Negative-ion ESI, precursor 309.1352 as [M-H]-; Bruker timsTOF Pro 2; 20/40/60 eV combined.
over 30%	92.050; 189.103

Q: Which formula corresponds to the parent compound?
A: C17H18N4O2
Q: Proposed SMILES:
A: O=C(Nc1ccccc1)C1CCCN1C(=O)Nc1ccncc1
Q: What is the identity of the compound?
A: N2-phenyl-N1-(pyridin-4-yl)pyrrolidine-1,2-dicarboxamide
